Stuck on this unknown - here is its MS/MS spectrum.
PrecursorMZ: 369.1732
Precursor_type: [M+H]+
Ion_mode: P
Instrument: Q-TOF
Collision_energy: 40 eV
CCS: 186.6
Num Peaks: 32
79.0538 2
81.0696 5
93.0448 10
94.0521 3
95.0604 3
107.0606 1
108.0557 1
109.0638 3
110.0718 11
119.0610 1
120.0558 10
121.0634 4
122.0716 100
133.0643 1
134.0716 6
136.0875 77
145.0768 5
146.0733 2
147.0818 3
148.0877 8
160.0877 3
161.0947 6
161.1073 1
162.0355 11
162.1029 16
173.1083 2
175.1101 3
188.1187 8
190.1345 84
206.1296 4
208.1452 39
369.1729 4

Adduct [M+H]+ -> M = 369.1732 - 1.0073 = 368.1659 Da
Of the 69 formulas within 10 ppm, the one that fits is C20H21FN4O2 (+2.9 ppm, RDBE 12).
Subformula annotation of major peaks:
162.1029 C9H12N3+, loss of C11H10FNO2
162.0355 C9H5FNO+, loss of C11H17N3O
122.0716 C6H8N3+, loss of C14H14FNO2
120.0558 C6H6N3+, loss of C14H16FNO2
93.0448 C5H5N2+, loss of C15H17FN2O2
These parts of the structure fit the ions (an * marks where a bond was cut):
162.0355 *C(=O)c1cc2c(F)cccc2[nH]1
93.0448 *Nc1cccnc1*
The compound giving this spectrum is 4-fluoro-N-{2-[4-(hydroxymethyl)piperidin-1-yl]pyridin-3-yl}-1H-indole-2-carboxamide, C20H21FN4O2, SMILES O=C(Nc1cccnc1N1CCC(CO)CC1)c1cc2c(F)cccc2[nH]1.
